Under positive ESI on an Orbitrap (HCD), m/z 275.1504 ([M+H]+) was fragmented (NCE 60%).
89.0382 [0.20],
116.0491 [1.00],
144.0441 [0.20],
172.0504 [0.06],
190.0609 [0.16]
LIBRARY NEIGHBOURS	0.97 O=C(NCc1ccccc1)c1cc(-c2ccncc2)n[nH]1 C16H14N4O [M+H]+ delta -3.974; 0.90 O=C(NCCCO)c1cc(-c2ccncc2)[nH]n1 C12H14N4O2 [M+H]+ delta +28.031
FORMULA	C14H18N4O2
SMILES	CC(C)C(CO)NC(=O)c1cc(-c2ccncc2)n[nH]1
